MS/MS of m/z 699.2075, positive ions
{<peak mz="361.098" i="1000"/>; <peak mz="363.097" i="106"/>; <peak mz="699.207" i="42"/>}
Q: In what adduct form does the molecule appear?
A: [2M+Na]+
Q: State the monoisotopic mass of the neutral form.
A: 338.1089
Q: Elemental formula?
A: C19H18N2O2S
Q: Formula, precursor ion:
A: C38H36N4NaO4S2+
Q: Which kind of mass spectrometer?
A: Bruker timsTOF Pro 2
Q: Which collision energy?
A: stepped 20/40/60 eV
Q: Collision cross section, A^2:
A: 244.0
